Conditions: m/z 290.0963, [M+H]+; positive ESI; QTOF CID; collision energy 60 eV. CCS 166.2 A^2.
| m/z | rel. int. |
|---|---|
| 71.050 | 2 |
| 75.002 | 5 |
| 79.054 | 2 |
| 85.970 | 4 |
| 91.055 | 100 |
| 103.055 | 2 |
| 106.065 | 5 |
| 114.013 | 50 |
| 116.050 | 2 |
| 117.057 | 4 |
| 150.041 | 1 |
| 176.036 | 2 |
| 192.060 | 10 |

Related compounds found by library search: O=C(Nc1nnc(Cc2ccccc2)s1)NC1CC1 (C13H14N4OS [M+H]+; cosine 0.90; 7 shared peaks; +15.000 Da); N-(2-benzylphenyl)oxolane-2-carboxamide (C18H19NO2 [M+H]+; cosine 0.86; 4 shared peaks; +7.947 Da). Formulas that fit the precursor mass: C14H15N3O2S (+1.8 ppm), C9H21FNO4PS (-7.9 ppm), C7H15F3N5O2P (-8.7 ppm); 40 CHNOPSFCl formulas within 10 ppm. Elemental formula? C14H15N3O2S. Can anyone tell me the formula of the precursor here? C14H16N3O2S+. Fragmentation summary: 192.060 C9H10N3S+; 114.013 C3H4N3S+; 91.055 C7H7+. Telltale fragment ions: 91.055 = benzyl/tropylium. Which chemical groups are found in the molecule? amide, benzene ring. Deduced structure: C1CCC(C(=O)Nc2nnc(Cc3ccccc3)s2)O1.
